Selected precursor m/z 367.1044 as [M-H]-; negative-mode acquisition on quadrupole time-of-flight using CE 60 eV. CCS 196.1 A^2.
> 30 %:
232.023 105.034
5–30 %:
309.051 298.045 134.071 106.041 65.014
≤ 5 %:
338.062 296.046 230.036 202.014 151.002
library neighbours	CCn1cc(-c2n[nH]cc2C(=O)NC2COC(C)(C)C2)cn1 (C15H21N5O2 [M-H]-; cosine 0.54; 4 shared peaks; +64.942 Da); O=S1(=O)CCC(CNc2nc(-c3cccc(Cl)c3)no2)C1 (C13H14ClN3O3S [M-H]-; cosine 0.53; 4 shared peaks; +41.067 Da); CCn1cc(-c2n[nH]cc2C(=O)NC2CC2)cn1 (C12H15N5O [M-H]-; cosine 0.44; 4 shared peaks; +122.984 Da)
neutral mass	368.1107
formula	C19H17FN4OS
precursor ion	C19H16FN4OS-
smiles	c1cc(-c2c(C)sc3nc(Cc4ccn(CC)n4)[nH]c(=O)c23)ccc1F
